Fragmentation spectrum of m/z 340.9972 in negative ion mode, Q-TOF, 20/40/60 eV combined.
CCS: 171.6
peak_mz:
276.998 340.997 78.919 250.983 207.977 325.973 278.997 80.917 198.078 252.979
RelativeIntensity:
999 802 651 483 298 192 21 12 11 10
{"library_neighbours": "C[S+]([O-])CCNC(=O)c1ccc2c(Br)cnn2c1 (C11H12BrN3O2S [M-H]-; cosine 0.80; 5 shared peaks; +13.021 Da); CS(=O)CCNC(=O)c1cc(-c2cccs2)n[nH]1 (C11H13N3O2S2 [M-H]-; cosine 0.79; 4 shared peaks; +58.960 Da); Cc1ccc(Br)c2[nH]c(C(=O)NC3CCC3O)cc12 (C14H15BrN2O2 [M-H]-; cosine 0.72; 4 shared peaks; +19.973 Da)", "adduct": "[M-H]-", "formula": "C13H15BrN2O2S", "rdbe": "7", "groups": "amide; benzene ring; indole; aryl bromide", "smiles": "Cc1ccc(Br)c2[nH]c(C(=O)NCCS(C)=O)cc12"}
